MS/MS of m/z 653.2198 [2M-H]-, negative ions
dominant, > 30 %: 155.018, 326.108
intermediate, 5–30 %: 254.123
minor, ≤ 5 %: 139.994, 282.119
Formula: C15H21NO5S
Smiles: CC(C)(C)CN(CC(=O)O)C(=O)c1ccc(S(C)(=O)=O)cc1
Instrument: Bruker timsTOF Pro 2
Collision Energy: 20/40/60 eV combined
Ccs: 247.7
